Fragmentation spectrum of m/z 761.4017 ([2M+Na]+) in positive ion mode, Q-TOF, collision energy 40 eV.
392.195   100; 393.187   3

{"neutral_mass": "369.2052", "formula": "C21H27N3O3", "fragments": "392.195 C21H27N3NaO3+"}
